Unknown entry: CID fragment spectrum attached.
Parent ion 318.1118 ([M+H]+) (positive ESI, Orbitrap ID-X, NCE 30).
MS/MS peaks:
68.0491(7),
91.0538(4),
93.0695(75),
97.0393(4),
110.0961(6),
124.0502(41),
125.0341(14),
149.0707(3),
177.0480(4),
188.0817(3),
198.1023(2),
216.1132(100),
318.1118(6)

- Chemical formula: C15H16ClN5O
- Compound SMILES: O=C(c1cnccn1)N1C2CCC1CC(n1cc(Cl)cn1)C2
